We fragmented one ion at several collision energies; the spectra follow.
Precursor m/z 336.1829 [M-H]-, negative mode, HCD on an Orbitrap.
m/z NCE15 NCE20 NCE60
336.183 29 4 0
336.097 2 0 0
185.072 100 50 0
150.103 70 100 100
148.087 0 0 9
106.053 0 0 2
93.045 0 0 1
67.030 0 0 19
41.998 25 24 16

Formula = C19H23N5O
Smiles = C1CCC(c2ncc[nH]2)N(C(=O)NCCc2c[nH]c3ccccc23)C1
